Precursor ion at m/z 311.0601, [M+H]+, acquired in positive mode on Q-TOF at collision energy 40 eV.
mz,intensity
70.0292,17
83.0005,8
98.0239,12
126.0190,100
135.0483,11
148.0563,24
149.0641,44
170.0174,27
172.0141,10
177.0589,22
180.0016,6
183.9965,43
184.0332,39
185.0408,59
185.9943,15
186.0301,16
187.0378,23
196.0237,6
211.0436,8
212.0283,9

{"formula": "C14H12ClFN2O3", "fragments": "183.9965 C8H4ClFNO+; 149.0641 C9H8FN+; 126.0190 C5H4NO3+", "smiles": "COc1cc(C(=O)N2CCCc3cc(Cl)cc(F)c32)on1", "name": "6-chloro-8-fluoro-1-(3-methoxy-1,2-oxazole-5-carbonyl)-1,2,3,4-tetrahydroquinoline"}
